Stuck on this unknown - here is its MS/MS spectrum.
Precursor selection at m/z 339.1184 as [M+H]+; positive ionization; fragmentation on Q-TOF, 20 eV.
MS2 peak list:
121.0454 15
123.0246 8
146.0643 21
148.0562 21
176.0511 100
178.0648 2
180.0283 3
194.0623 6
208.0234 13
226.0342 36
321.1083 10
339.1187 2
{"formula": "C16H19FN2O3S", "smiles": "CCCNC(=O)C(C)S(=O)Cc1coc(-c2ccc(F)cc2)n1"}
